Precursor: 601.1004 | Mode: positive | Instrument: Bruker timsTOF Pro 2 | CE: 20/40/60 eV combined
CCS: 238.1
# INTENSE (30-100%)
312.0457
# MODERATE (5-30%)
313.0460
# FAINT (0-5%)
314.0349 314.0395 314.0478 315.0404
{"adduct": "[2M+Na]+", "formula": "C10H15N3O3S2"}
